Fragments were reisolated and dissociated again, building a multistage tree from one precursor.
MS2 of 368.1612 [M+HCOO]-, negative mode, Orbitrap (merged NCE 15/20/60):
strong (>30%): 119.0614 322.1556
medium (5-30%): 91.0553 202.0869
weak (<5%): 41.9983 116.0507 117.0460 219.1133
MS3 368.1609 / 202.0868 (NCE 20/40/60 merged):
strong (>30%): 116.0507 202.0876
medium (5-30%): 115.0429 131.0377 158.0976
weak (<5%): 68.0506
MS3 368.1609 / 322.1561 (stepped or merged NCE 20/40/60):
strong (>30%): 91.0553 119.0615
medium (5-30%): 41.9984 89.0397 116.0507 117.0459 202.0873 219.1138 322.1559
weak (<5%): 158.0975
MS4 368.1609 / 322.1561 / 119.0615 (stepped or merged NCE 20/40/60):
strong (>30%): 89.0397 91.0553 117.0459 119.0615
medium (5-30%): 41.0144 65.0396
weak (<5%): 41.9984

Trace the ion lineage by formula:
C20H22N3O4-, minus C8H10N2O2 gives C12H12NO2-
C20H22N3O4-, minus CH2O2 gives C19H20N3O2-, minus C12H13NO2 gives C7H7N2-
Elemental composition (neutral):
C19H21N3O2
Translate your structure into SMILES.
CC(C)C(NC(=O)c1ccccc1)C(=O)NN=Cc1ccccc1
